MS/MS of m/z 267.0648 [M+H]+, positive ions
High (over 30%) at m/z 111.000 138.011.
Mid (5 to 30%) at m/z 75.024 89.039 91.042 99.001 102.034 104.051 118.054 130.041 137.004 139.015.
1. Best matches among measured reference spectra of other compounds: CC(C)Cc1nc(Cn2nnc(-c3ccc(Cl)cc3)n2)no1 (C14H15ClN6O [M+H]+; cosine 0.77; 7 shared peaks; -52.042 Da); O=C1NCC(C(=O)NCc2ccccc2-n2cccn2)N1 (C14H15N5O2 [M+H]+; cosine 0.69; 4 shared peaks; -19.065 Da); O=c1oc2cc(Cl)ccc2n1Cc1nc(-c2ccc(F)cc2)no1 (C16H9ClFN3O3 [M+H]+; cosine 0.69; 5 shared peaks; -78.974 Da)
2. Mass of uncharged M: 266.0571
3. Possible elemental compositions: C11H11ClN4O2 (+1.8 ppm), C8H12ClFN4O3 (-2.5 ppm), C11H10F4O3 (+3.4 ppm), C17H11FS (+3.7 ppm), C7H4F2N10 (-5.0 ppm); 36 CHNOPSFCl formulas within 10 ppm
4. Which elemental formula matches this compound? C11H11ClN4O2
5. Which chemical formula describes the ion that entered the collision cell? C11H12ClN4O2+
6. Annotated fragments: 111.000 C6H4Cl+; 75.024 C6H3+
7. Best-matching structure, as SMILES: COC(=O)CCn1nnc(-c2ccc(Cl)cc2)n1
8. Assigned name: methyl 3-[5-(4-chlorophenyl)-2H-1,2,3,4-tetrazol-2-yl]propanoate
9. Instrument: Bruker timsTOF Pro 2
10. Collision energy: 60 eV
11. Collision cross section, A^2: 159.4
